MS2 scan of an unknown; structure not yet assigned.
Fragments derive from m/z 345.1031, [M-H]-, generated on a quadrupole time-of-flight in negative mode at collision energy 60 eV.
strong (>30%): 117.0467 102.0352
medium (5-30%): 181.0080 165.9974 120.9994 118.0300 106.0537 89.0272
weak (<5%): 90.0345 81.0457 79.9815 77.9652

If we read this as [M-H]-, the neutral should be 345.1031 + 1.0073 = 346.1104 Da.
Taking C16H18N4O3S from the 90 candidates at 10 ppm (+1.2 ppm error, RDBE 10).
Assign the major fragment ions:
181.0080 C7H5N2O2S-, loss of C9H12N2O
120.9994 C6H3NS-, loss of C10H14N3O3
118.0300 C7H4NO-, loss of C9H13N3O2S
117.0467 C7H5N2-, loss of C9H12N2O3S
106.0537 C6H6N2-, loss of C10H11N2O3S
102.0352 C7H4N-, loss of C9H13N3O3S
89.0272 C6H3N-, loss of C10H14N3O3S
Give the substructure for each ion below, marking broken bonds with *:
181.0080 *NS(=O)(=O)c1cccc(C#N)c1
102.0352 *c1cccc(C#N)c1
These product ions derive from Cn1ccnc1C1OCCC1CNS(=O)(=O)c1cccc(C#N)c1, molecular formula C16H18N4O3S.
